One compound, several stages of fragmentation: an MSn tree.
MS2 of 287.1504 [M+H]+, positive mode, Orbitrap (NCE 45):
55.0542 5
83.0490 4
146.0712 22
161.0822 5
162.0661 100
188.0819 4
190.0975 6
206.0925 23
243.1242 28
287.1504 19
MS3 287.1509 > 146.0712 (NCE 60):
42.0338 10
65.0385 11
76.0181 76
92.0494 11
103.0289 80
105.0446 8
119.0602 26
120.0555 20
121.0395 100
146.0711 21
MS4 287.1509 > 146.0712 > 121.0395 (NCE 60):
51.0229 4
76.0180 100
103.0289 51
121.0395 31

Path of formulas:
C15H19N4O2+ -(C7H11NO2)-> C8H8N3+
Q: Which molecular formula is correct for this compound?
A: C15H18N4O2
Q: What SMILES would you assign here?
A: CC1(c2nc(-c3ccnc(N4CCOCC4)c3)no2)CC1
